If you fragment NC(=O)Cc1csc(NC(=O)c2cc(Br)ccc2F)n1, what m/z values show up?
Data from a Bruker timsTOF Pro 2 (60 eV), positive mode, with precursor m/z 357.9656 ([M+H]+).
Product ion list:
{"MZ": [200.9349,198.9559,172.9405,95.9914,94.0219],
 "I": [1000,21,536,22,150],
 "assignment": ["C7H3BrFO+","","C6H3BrF+","","C6H3F+"]}
Ion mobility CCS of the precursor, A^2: 169.7
